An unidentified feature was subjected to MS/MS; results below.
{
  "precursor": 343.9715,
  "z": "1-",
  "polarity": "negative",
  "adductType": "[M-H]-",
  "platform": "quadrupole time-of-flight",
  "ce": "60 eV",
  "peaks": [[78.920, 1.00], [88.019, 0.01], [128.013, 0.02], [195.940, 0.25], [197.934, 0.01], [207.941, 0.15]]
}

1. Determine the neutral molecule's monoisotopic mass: 344.9783
2. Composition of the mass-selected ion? C11H11BrN3O3S-
3. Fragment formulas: 78.920 Br-
4. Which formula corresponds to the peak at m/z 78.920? Br-
5. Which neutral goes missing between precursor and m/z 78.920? C11H11N3O3S
6. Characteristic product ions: 78.920 = bromide
7. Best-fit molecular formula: C11H12BrN3O3S
8. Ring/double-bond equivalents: 7
9. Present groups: methoxy; benzene ring; aryl bromide
10. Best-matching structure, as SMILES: CCS(=O)(=O)c1nnc(-c2ccc(OC)c(Br)c2)[nH]1
11. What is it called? 3-(3-bromo-4-methoxyphenyl)-5-(ethanesulfonyl)-4H-1,2,4-triazole
